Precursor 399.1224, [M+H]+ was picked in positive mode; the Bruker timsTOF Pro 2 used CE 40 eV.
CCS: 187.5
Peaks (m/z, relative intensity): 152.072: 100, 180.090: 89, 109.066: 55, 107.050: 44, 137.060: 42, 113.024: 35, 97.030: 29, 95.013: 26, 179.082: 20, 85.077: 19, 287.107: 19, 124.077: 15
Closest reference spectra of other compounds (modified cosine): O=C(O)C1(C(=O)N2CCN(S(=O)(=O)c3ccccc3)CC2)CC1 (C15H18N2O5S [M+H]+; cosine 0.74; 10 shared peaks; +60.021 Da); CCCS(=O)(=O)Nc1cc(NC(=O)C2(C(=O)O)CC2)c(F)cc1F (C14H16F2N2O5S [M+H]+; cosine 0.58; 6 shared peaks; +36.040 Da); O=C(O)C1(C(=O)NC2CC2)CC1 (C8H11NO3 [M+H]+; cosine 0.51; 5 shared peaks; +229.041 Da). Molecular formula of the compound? C17H22N2O7S. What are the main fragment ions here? 180.090 C9H12N2O2+, 152.072 C8H10NO2+, 109.066 C7H9O+. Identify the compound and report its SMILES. COc1ccc(OC)c(S(=O)(=O)N2CCN(C(=O)C3(C(=O)O)CC3)CC2)c1.
